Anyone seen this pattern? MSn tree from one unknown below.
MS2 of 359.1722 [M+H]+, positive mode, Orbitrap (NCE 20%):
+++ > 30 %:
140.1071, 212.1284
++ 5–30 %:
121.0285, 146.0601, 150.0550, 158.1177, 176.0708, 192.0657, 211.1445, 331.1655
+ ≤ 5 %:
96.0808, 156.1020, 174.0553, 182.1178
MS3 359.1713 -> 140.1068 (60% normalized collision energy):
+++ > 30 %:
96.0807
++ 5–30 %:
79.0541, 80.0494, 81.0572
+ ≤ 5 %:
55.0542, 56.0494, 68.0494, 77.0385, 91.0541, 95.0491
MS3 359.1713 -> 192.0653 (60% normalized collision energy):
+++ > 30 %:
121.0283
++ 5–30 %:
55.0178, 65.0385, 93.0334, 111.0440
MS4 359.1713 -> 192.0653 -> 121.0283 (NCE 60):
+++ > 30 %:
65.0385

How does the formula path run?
C18H23N4O4+ -(C10H9N3O3)-> C8H14NO+
formula	C18H22N4O4
smiles	c1ccc2nnn(CCC(=O)N3CCCC(CCC(=O)O)C3)c(=O)c2c1
